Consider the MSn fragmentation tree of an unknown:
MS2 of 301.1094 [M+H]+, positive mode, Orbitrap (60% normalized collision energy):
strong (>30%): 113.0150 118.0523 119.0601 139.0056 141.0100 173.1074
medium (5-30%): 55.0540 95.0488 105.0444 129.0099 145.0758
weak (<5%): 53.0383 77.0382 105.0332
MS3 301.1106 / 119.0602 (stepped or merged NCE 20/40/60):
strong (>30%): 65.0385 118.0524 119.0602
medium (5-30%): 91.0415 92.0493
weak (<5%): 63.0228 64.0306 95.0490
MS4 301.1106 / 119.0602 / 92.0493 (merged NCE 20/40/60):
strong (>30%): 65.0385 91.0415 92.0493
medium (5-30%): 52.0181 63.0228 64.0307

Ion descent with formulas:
C17H18ClN2O+, minus C10H11ClO gives C7H7N2+, minus CHN gives C6H6N+
Predicted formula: C17H17ClN2O
Proposed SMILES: Clc1ccc(OCCCCn2cnc3ccccc32)cc1
